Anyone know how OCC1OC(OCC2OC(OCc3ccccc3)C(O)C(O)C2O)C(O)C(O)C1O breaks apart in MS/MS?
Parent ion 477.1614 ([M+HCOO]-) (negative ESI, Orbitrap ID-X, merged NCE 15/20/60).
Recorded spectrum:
431.1533 (100, C19H27O11-), 71.0135 (31, C3H3O2-), 59.0135 (31, C2H3O2-), 269.1016 (23, C13H17O6-), 101.0242 (21, C4H5O3-), 85.0292 (20, C4H5O2-), 161.0453 (17, C6H9O5-), 73.0292 (13, C3H5O2-)
